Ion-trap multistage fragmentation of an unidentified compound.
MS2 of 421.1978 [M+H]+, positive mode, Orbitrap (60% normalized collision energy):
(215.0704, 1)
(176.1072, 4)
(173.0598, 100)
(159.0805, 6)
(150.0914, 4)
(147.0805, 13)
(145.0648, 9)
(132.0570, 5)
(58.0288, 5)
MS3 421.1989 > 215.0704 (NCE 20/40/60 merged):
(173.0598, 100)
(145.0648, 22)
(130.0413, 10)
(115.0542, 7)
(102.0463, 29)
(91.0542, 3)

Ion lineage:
C22H25N6O3+ -(C9H14N6)-> C13H11O3+
1. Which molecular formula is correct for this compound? C22H24N6O3
2. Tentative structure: COc1ccc(C2C(C(=O)NCc3nnnn3-c3ccccc3)CCC(=O)N2C)cc1
